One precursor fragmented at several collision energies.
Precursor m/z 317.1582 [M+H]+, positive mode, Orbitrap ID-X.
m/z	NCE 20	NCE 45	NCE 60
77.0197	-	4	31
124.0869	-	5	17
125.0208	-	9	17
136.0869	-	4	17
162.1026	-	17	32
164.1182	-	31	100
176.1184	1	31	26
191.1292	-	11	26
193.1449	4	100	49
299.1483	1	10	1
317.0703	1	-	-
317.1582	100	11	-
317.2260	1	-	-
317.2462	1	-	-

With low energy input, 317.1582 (C14H20F3N4O+) is the prominent product ion; with high energy input, 164.1182 (C9H14N3+) is.
Question: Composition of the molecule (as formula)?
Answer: C14H19F3N4O
Question: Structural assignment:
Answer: O=C(CCC(F)(F)F)N1CCCC(c2n[nH]c(C3CC3)n2)C1
